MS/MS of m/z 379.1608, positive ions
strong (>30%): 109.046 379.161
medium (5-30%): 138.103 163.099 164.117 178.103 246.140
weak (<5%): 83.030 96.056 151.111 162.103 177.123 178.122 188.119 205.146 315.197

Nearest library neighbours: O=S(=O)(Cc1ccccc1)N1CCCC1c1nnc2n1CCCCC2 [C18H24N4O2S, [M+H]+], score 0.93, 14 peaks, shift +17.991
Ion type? [M+H]+
Possible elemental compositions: C11H23FN10S2 (+0.7 ppm), C9H25F2N8O2PS (+2.2 ppm), C23H20F2N2O (-2.2 ppm), C18H23FN4O2S (+2.5 ppm); 104 CHNOPSFCl formulas within 10 ppm
From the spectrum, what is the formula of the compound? C18H23FN4O2S
Key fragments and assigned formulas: 164.117 C9H14N3+, 109.046 C7H6F+
Are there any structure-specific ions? 109.046 = fluorobenzyl
Elucidated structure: O=S(=O)(Cc1ccccc1F)N1CCCC1c1nnc2n1CCCCC2
Instrument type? Bruker timsTOF Pro 2
Energy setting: 20/40/60 eV combined
CCS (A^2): 179.6
